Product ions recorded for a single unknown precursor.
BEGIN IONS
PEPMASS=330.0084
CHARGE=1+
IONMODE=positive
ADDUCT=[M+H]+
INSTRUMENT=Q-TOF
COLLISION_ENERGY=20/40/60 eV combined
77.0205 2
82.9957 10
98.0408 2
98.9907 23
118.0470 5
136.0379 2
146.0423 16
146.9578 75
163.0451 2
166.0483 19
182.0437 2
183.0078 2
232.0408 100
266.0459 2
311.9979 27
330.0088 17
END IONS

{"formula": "C10H10F3NO4S2", "smiles": "S(=O)(=O)(c1cccs1)N1CCC(C(=O)O)(C(F)(F)F)C1"}
